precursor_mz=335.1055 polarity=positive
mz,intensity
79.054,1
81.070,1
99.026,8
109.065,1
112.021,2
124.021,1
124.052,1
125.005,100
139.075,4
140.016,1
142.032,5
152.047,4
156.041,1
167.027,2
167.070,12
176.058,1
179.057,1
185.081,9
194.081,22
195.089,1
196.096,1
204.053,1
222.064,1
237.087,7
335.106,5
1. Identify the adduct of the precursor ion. [M+H]+
2. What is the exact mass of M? 334.0987
3. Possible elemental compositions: C16H18N2O4S (-1.5 ppm), C9H24ClN4O3PS (-3.9 ppm), C16H16ClFN4O (-4.3 ppm); 44 CHNOPSFCl formulas within 5 ppm
4. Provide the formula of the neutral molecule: C16H18N2O4S
5. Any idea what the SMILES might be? COc1cc(C=NNC(=O)c2sccc2C)cc(OC)c1OC
6. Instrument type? Orbitrap ID-X
7. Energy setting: NCE 30
